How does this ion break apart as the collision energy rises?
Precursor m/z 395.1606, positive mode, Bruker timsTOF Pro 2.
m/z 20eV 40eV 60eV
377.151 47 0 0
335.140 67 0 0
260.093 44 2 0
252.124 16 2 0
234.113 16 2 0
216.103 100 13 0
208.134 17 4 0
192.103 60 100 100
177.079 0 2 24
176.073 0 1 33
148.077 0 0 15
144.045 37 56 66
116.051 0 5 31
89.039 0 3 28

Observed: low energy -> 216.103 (C13H14NO2+) base peak; high energy -> 192.103 (C11H14NO2+) base peak.
Adduct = [M+H]+
Fragments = 377.151 C22H21N2O4+, 335.140 C20H19N2O3+, 260.093 C14H14NO4+, 252.124 C13H18NO4+, 234.113 C13H16NO3+, 216.103 C13H14NO2+, 208.134 C12H18NO2+, 192.103 C11H14NO2+
Formula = C22H22N2O5
Smiles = COc1cc2c(cc1OC)C(CC(=O)O)N(C(=O)c1cc3ccccc3[nH]1)CC2
